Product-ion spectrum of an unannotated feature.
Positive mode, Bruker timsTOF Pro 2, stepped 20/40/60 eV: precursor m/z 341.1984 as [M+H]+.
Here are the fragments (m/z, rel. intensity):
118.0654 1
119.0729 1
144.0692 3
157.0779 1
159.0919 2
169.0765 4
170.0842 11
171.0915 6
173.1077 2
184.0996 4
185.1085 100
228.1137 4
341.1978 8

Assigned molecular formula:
C19H24N4O2
Key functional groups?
amide, benzene ring, imidazole
Identified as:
N1-[(2-cyclopropyl-1-methyl-1H-1,3-benzodiazol-5-yl)methyl]-N'1,N'1-dimethylcyclopropane-1,1-dicarboxamide
What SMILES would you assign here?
CN(C)C(=O)C1(C(=O)NCc2ccc3c(c2)nc(C2CC2)n3C)CC1
